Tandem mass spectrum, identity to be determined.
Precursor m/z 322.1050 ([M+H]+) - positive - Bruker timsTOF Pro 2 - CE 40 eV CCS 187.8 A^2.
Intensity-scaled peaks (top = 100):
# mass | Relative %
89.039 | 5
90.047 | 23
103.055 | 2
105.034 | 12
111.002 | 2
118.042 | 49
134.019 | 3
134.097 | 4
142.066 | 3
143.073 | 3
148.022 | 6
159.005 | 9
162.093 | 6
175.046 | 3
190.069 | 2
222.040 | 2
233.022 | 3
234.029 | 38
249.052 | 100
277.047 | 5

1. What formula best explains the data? C15H19N3OS2
2. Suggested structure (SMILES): CSc1sc(NC(=O)c2ccc(CN(C)C)cc2)nc1C
